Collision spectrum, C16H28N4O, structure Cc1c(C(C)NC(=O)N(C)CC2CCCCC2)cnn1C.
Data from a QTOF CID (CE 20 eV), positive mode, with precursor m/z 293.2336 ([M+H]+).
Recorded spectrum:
above 30% of base peak: [97.077 [C5H9N2+]; 123.092 [C7H11N2+]; 154.123 [C9H16NO+]; 166.098 [C8H12N3O+]; 293.234 [C16H29N4O+]]
5-30%: [97.102 [C7H13+]; 171.150 [C9H19N2O+]; 197.166 [C11H21N2O+]]
below 5%: [128.144 [C8H18N+]]
CCS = 180.4
